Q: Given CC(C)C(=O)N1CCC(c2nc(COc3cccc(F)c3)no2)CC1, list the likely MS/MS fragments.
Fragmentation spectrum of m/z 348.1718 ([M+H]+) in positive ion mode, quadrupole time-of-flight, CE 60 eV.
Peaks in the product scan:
75.0224, 0.133 <C6H3+>; 77.0385, 0.251 <C6H5+>; 82.0649, 0.148 <C5H8N+>; 84.0805, 0.691 <C5H10N+>; 94.0652, 0.438 <C6H8N+>; 95.0292, 1.000 <C6H4F+>; 97.0447, 0.329 <C6H6F+>; 112.0762, 0.277 <C6H10NO+>; 122.0413, 0.096; 125.0400, 0.134 <C7H6FO+>; 138.0353, 0.108; 150.0357, 0.264
CCS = 174.7
